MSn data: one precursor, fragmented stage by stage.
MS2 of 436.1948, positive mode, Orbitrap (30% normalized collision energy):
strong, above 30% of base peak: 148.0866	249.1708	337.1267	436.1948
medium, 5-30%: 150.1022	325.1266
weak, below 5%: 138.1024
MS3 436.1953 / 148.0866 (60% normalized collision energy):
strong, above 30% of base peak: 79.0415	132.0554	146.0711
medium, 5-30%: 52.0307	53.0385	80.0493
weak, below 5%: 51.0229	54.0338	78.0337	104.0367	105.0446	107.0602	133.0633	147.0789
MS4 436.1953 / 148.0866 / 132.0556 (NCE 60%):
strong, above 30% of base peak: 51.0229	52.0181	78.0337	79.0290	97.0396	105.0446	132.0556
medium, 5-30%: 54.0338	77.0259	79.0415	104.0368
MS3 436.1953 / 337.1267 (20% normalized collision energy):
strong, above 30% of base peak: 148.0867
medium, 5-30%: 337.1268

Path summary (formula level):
C21H25F3N5O2+, minus C13H15F3N2O2 gives C8H10N3+, minus CH4 gives C7H6N3+
C21H25F3N5O2+, minus C5H9NO gives C16H16F3N4O+
1. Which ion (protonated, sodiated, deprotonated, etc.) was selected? [M+H]+
2. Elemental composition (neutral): C21H24F3N5O2
3. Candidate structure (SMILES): N1(C(=O)Nc2ccc(C(F)(F)F)cc2)CCc2nc(CNC(=O)C3CCC3)n(C)c2C1
